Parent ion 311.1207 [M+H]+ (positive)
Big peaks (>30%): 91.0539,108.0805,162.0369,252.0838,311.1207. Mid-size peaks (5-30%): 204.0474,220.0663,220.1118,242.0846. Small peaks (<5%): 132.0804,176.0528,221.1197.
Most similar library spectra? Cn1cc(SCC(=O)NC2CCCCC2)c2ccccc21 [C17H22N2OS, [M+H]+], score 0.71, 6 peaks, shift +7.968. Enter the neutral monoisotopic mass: 310.1140. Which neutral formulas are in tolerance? C10H19F5N2OS (-1.3 ppm), C18H18N2OS (-1.8 ppm), C13H21F2O4P (-3.6 ppm), C10H17ClF2N6O (+4.5 ppm); 22 CHNOPSFCl formulas within 5 ppm. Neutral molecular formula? C18H18N2OS. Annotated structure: C(=O)(CSc1cn(C)c2ccccc12)NCc1ccccc1. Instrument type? Orbitrap ID-X. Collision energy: NCE 20.
